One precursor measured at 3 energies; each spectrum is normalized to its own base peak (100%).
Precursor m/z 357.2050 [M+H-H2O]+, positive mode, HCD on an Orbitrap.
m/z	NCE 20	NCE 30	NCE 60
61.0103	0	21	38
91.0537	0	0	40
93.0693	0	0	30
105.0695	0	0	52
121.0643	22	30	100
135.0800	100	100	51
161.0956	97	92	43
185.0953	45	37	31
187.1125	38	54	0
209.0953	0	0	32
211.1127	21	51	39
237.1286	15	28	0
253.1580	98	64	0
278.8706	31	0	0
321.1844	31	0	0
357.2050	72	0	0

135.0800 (C9H11O+) rules the low-energy spectrum, and 121.0643 (C8H9O+) rules the high-energy one.
Q: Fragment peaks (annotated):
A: 321.1844 C22H25O2+; 253.1580 C18H21O+; 237.1286 C17H17O+; 211.1127 C15H15O+; 209.0953 C15H13O+; 187.1125 C13H15O+; 185.0953 C13H13O+; 161.0956 C11H13O+
Q: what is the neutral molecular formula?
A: C22H30O5
Q: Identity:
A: methylprednisolone
Q: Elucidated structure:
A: CC1CC2C(C(O)CC3(C)C2CCC3(O)C(=O)CO)C2(C)C=CC(=O)C=C12
